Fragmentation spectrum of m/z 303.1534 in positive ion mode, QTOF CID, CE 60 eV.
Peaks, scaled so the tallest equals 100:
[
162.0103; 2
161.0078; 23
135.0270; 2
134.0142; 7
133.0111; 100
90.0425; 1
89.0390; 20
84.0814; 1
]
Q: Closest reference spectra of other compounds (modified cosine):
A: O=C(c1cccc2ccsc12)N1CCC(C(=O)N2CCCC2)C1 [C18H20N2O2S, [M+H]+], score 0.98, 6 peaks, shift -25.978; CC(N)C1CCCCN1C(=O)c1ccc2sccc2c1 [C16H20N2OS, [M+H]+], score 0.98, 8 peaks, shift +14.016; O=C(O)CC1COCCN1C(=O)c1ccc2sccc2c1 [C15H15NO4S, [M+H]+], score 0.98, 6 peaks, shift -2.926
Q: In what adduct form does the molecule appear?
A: [M+H]+
Q: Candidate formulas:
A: C13H25ClF2O3 (+0.3 ppm), C11H21F3N2O4 (+2.6 ppm), C17H22N2OS (+2.8 ppm), C13H22N2O6 (-5.5 ppm); 34 CHNOPSFCl formulas within 10 ppm
Q: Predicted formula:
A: C17H22N2OS
Q: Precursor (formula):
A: C17H23N2OS+
Q: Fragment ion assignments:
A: 133.0111 C8H5S+
Q: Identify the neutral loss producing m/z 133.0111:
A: C9H18N2O
Q: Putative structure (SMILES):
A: CCCN(C(=O)c1ccc2sccc2c1)C1CCNCC1
Q: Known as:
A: N-(piperidin-4-yl)-N-propyl-1-benzothiophene-5-carboxamide
